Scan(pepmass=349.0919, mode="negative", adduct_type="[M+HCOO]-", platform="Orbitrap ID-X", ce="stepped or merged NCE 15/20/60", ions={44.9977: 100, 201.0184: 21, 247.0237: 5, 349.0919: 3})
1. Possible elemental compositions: C17H17FO2S (+1.2 ppm), C14H18F2O3S (-2.5 ppm), C16H16O6 (-3.3 ppm); 27 CHNOPSFCl formulas within 5 ppm
2. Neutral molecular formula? C16H16O6
3. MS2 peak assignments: 201.0184 C11H5O4-
4. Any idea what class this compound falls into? Phenylpropanoids and polyketides > Coumarins and derivatives
5. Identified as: Oxypeucedanin
6. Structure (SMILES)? CC(C)(O)C(O)COc1c2ccoc2cc2oc(=O)ccc12
7. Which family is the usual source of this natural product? Apiaceae
